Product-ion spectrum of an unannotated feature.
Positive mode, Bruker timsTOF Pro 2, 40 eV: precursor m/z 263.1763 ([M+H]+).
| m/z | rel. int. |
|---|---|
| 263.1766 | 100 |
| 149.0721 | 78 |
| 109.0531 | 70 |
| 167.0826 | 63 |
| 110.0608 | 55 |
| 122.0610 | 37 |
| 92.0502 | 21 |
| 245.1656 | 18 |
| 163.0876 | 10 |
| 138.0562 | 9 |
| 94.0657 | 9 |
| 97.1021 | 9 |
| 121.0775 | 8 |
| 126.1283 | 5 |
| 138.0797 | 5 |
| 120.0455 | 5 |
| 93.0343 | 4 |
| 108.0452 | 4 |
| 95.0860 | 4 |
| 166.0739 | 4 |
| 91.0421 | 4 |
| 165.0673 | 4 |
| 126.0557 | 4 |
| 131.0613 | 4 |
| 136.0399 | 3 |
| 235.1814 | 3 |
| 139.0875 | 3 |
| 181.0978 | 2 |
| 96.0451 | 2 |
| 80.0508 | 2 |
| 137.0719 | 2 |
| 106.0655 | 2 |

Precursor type [M+H]+; M(neutral) = 263.1763 - 1.0073 = 262.1690 Da.
For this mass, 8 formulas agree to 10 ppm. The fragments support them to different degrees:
C8H22N8S +0.8 ppm, 23%
C15H22N2O2 +3.4 ppm, 100%
C10H23ClN6 +6.7 ppm, 68%
C8H19FN8O +9.3 ppm, 46%
Anyone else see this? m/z 110.0608 fits C6H8NO+ from C15H22N2O2 but nothing from C10H23ClN6.
Selected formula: C15H22N2O2 (error +3.4 ppm, RDBE 6).
Annotated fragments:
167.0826 C8H11N2O2+, loss of C7H12
149.0721 C8H9N2O+, loss of C7H14O
110.0608 C6H8NO+, loss of C9H15NO
109.0531 C6H7NO+, loss of C9H16NO
92.0502 C6H6N+, loss of C9H17NO2
Putative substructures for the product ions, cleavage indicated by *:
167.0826 *N(C)C(=O)c1cc(C)[nH]c(=O)c1
110.0608 *c1cc(C)[nH]c(=O)c1
109.0531 *c1cc(C)[nH]c(=O)c1
The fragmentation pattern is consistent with Cc1cc(C(=O)N(C)CC2CCCCC2)cc(=O)[nH]1, formula C15H22N2O2.
